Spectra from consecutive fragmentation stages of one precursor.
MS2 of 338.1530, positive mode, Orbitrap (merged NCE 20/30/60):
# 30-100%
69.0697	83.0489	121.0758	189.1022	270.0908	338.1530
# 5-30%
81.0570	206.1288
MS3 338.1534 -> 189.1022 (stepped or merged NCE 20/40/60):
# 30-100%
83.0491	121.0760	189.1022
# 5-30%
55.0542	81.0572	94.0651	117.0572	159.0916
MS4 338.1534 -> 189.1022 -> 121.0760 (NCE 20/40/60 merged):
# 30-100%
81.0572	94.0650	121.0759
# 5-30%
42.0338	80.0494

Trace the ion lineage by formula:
C16H24N3O3S+ -(C5H11NO2S)-> C11H13N2O+ -(C4H4O)-> C7H9N2+
Q: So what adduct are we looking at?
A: [M+H]+
Q: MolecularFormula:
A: C16H23N3O3S
Q: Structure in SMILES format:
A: CC1CC(NS(=O)(=O)c2cccc(N3CC4COCC4C3)n2)C1
